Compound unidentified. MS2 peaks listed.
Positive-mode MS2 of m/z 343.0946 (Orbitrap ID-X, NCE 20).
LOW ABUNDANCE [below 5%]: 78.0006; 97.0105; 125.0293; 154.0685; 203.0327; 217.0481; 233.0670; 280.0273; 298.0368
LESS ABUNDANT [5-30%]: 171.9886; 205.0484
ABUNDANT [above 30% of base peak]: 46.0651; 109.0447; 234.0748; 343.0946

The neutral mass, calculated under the [M+H]+ assumption, is 343.0946 - 1.0073 = 342.0873 Da.
Against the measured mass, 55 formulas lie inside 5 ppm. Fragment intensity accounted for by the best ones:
C15H19FN2O2S2 +0.4 ppm, 100%
C12H15ClF4N4O +0.8 ppm, 97%
C11H15F4N4O2P +1.3 ppm, 97%
C10H14F4N6OS -3.7 ppm, 97%
Same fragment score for C15H19FN2O2S2 and C12H15ClF4N4O; reported formula C15H19FN2O2S2 (error +0.4 ppm, RDBE 7).
Annotated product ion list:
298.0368 C13H13FNO2S2+, loss of dimethylamine or ethylamine (C2H7N)
171.9886 C6H6NOS2+, loss of C9H14FNO
109.0447 C7H6F+, loss of C8H14N2O2S2; fluorobenzyl
78.0006 CH4NOS+, loss of C14H16FNOS
46.0651 C2H8N+, loss of C13H12FNO2S2
Pieces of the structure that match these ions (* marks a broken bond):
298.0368 *C(CNS(=O)(=O)Cc1ccc(F)cc1)c1ccsc1
109.0447 *Cc1ccc(F)cc1
Result: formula C15H19FN2O2S2, SMILES c1sccc1C(CNS(=O)(=O)Cc1ccc(F)cc1)N(C)C
